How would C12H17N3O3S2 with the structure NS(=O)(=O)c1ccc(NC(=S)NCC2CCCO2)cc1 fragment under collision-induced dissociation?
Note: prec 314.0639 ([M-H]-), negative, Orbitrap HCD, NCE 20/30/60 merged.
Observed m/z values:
strong (>30%): 131.0490 171.0226 280.0751
medium (5-30%): 77.9654 78.9733 314.0629
weak (<5%): 92.0507 195.0105
